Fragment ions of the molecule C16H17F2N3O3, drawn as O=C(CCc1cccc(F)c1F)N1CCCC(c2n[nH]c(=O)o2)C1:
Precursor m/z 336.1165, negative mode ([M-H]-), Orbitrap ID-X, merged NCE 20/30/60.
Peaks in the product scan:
336.116 100%
168.077 48%
61.988 8%
41.998 87%
